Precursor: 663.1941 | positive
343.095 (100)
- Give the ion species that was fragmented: [2M+Na]+
- Proposed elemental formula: C15H17ClN4O2
- MS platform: Bruker timsTOF Pro 2
- Collision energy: 20 eV
- Collision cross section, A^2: 271.5
